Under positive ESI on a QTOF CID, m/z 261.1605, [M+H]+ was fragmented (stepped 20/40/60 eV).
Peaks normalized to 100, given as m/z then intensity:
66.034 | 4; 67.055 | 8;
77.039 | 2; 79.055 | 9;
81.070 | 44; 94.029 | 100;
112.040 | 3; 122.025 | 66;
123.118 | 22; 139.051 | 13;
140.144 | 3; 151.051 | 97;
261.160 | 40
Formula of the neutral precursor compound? C15H20N2O2. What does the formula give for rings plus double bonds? 7. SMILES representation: CC1CN(C(=O)c2ncccc2O)C2CCCCC12.
